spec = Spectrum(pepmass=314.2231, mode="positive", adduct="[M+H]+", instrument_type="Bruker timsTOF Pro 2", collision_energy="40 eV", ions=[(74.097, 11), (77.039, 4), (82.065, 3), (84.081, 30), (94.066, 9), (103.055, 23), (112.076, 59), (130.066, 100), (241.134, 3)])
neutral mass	313.2154
fragments	130.066 C9H8N+; 112.076 C6H10NO+; 84.081 C5H10N+
diagnostic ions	84.081 = tetrahydropyridinium (piperidine type); 77.039 = phenyl
formula	C19H27N3O
smiles	CCN(CC)C(=O)C1CCN(C(C)c2cccc(C#N)c2)CC1
